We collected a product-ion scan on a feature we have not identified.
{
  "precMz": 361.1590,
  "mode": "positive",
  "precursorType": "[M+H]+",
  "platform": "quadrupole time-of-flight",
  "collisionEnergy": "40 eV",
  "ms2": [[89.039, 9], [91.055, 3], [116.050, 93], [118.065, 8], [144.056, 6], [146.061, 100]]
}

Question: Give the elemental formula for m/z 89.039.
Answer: C7H5+
Question: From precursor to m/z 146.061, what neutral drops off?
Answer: C10H17NO2S
Question: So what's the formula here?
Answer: C19H24N2O3S
Question: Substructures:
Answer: methoxy, nitrile, sulfonamide, benzene ring
Question: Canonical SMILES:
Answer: COc1cc(C#N)ccc1CN1C2CC3CCC2(CS1(=O)=O)C3(C)C
